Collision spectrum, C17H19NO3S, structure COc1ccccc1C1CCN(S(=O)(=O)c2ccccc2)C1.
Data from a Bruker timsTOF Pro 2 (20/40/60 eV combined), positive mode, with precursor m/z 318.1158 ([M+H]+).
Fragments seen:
77.039   842, 91.055   296, 121.066   187, 141.001   410, 146.073   205, 161.097   1000, 170.028   303, 210.059   647
CCS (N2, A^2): 165.7
